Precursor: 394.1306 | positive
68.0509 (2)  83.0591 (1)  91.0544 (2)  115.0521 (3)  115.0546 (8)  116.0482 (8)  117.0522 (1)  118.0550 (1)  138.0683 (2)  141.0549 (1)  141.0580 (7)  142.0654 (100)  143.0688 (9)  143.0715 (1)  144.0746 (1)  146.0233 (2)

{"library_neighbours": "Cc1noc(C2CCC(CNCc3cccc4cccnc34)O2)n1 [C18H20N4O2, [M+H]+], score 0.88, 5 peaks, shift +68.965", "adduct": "[M+Na]+", "candidate_formulas": "C18H21N5O2S (-0.6 ppm), C14H24ClF2N3O4 (-2.6 ppm), C16H28Cl2FNO3 (-4.4 ppm), C21H25NOS2 (+9.8 ppm); 80 CHNOPSFCl formulas within 10 ppm", "formula": "C18H21N5O2S", "rdbe": "11", "groups": "sulfonamide, benzene ring, pyridine", "smiles": "CCc1nc2n(n1)CCCC2NS(=O)(=O)Cc1cccc2cccnc12", "name": "N-{2-ethyl-5H,6H,7H,8H-[1,2,4]triazolo[1,5-a]pyridin-8-yl}-1-(quinolin-8-yl)methanesulfonamide", "instrument": "Bruker timsTOF Pro 2", "collision_energy": "60 eV", "ccs": "187.4"}
